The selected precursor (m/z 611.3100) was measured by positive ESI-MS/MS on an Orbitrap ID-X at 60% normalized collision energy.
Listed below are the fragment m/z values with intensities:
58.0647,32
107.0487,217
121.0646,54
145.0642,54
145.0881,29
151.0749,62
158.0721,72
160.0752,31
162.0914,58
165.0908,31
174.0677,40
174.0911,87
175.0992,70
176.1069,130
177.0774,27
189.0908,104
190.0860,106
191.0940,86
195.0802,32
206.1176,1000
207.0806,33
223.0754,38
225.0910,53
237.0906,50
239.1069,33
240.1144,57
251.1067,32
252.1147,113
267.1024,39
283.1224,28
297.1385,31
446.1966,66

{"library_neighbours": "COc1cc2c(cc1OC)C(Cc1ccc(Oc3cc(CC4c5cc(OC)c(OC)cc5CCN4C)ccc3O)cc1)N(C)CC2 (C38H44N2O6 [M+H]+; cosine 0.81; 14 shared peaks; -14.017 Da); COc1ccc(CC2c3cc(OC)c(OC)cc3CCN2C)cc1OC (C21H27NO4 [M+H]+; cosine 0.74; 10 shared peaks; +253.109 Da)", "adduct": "[M+H]+", "candidate_formulas": "C22H49ClFN6O8P (+0.8 ppm), C37H42N2O6 (-2.6 ppm), C20H47ClN8O11 (-4.2 ppm); 250 CHNOPSFCl formulas within 5 ppm", "formula": "C37H42N2O6", "fragments": "252.1147 C17H16O2+; 206.1176 C12H16NO2+; 190.0860 C11H12NO2+; 176.1069 C11H14NO+; 107.0487 C7H7O+", "class": "Organoheterocyclic compounds > Isoquinolines and derivatives > Benzylisoquinolines", "smiles": "COc1cc2c(cc1OC)C(Cc1ccc(O)c(Oc3cc4c(cc3OC)CCN(C)C4Cc3ccc(O)cc3)c1)N(C)CC2", "name": "Liensinine"}
